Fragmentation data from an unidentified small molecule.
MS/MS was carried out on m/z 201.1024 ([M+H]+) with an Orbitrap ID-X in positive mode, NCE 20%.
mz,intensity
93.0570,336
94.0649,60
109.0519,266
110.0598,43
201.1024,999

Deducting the [M+H]+ adduct from the precursor gives 201.1024 - 1.0073 = 200.0951 Da.
Within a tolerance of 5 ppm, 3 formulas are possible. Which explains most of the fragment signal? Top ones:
C4H14ClFN6 -0.6 ppm, 94%
C12H12N2O +0.8 ppm, 100%
C9H13FN2O2 -4.9 ppm, 100%
Tied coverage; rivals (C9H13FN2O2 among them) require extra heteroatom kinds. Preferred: C12H12N2O, +0.8 ppm, RDBE 8.
Breaking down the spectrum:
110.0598 C6H8NO+, loss of C6H5N
109.0519 C6H7NO+, loss of C6H6N
94.0649 C6H8N+, loss of C6H5NO
93.0570 C6H7N+, loss of C6H6NO
Portions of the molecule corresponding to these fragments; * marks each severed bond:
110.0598 *Nc1ccccc1O
109.0519 *Nc1ccccc1O
94.0649 *Cc1ccccn1
93.0570 *Cc1ccccn1
Answer: C12H12N2O, Oc1ccccc1NCc1ccccn1
